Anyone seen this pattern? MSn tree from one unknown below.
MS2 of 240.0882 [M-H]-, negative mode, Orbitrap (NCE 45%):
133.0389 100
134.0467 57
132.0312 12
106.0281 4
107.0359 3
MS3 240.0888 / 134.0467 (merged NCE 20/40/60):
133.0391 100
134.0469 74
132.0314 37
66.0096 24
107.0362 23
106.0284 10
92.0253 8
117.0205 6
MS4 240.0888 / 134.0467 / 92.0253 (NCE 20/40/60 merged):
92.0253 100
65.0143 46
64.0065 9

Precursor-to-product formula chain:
C12H10N5O-, minus C7H6O gives C5H4N5-, minus CH2N2 gives C4H2N3-
- Elemental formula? C12H11N5O
- Predicted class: Organoheterocyclic compounds > Imidazopyrimidines > Purines and purine derivatives
- Elucidated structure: Oc1cccc(CNc2ncnc3nc[nH]c23)c1
